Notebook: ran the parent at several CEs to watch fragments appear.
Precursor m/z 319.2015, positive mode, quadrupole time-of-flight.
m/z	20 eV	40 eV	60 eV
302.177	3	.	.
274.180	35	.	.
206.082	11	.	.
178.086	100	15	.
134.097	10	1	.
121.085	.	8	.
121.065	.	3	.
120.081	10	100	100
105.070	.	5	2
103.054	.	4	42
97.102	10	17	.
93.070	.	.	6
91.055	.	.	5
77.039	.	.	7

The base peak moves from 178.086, C10H12NO2+, at the lowest energy to 120.081, C8H10N+, at the highest.
1. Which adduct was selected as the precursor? [M+H]+
2. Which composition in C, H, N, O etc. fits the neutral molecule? C18H26N2O3
3. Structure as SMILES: CC1CCCC(OCC(=O)NC(Cc2ccccc2)C(N)=O)C1
4. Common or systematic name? 2-{2-[(3-methylcyclohexyl)oxy]acetamido}-3-phenylpropanamide
